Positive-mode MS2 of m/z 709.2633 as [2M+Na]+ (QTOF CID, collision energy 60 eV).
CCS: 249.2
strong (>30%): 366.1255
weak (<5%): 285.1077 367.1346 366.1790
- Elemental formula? C15H22FN3O3S
- Composition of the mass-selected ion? C30H44F2N6NaO6S2+
